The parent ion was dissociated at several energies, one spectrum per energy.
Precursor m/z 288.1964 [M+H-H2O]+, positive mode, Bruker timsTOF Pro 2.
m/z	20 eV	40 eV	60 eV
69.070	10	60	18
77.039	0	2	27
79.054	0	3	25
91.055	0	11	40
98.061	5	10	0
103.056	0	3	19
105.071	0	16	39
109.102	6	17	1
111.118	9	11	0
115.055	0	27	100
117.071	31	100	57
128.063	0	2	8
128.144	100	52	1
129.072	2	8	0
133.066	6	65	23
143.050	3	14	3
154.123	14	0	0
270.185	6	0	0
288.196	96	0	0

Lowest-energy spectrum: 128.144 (C8H18N+) on top. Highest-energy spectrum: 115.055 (C9H7+) on top.
- Give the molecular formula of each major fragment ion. 154.123 C9H16NO+, 143.050 C10H7O+, 133.066 C9H9O+, 128.144 C8H18N+, 117.071 C9H9+, 115.055 C9H7+, 111.118 C8H15+, 109.102 C8H13+
- Based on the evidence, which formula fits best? C18H27NO3
- Top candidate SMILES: CC(C)CCC(C)(O)CNC(=O)C1(O)Cc2ccccc2C1
